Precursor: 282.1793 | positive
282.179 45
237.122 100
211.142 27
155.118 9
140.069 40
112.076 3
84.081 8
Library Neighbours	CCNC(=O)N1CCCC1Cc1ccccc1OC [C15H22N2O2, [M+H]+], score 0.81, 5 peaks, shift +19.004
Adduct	[M+H]+
Neutral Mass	281.1715
Candidate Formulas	C14H26ClF2N (-0.6 ppm), C12H22F3N3O (+1.9 ppm), C10H19N9O (+2.7 ppm), C12H25F2N3S (-6.1 ppm), C9H23N5O5 (+7.5 ppm); 11 CHNOPSFCl formulas within 10 ppm
Formula	C12H22F3N3O
Precursor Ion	C12H23F3N3O+
Fragments	237.122 C10H16F3N2O+; 211.142 C9H18F3N2+; 155.118 C8H15N2O+; 140.069 C5H9F3N+; 84.081 C5H10N+
Groups	tertiary amine, urea, pyrrolidine, trifluoromethyl
Smiles	C(C)NC(=O)N1CCC(CN(CC)CC(F)(F)F)C1
Instrument	Bruker timsTOF Pro 2
Collision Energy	20 eV
Ccs	155.4
